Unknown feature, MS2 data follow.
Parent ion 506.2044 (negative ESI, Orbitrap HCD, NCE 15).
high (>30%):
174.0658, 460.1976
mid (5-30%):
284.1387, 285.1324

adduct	[M+HCOO]-
neutral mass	461.2063
fragments	460.1976 C25H26N5O4-
formula	C25H27N5O4
class	Organoheterocyclic compounds > Azoles > Oxadiazoles
groups	amide; benzene ring; piperidine
smiles	CC(=O)Nc1ccc(CC(=O)N2CCCC(c3nc(-c4ccc(NC(C)=O)cc4)no3)C2)cc1
name	N-[4-(5-{1-[2-(4-ACETAMIDOPHENYL)ACETYL]PIPERIDIN-3-YL}-1,2,4-OXADIAZOL-3-YL)PHENYL]ACETAMIDE
